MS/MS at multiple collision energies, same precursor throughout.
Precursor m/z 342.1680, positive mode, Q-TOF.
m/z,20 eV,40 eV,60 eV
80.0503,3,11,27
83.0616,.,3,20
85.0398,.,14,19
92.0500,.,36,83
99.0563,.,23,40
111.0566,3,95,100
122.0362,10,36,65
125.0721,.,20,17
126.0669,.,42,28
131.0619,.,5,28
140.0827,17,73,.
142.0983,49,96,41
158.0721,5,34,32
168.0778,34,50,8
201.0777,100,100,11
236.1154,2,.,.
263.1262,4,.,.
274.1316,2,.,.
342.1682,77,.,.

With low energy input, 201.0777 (C10H9N4O+) is the prominent product ion; with high energy input, 111.0566 (C5H7N2O+) is.
{"adduct": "[M+H]+", "fragments": "201.0777 C10H9N4O+, 168.0778 C7H10N3O2+, 158.0721 C9H8N3+, 142.0983 C6H12N3O+, 140.0827 C6H10N3O+, 126.0669 C5H8N3O+, 125.0721 C6H9N2O+, 122.0362 C5H4N3O+", "formula": "C16H19N7O2", "name": "3-oxo-N-{1-[(pyridin-4-yl)methyl]-1H-pyrazol-3-yl}-octahydroimidazo[1,5-a]pyrazine-7-carboxamide", "smiles": "O=C(Nc1ccn(Cc2ccncc2)n1)N1CCN2C(=O)NCC2C1"}
